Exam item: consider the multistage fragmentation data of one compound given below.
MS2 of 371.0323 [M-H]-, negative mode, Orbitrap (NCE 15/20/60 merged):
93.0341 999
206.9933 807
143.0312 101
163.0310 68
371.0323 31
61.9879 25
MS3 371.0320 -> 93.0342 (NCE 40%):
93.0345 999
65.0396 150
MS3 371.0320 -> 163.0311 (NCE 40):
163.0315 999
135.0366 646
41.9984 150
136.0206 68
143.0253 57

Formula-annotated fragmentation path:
C15H10F3N2O4S- -(C9H5F3N2O3S)-> C6H5O-
C15H10F3N2O4S- -(C7H6F2O3S)-> C8H4FN2O-
Formula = C15H11F3N2O4S
Smiles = O=C1CN(S(=O)(=O)c2ccccc2OC(F)F)c2cccc(F)c2N1
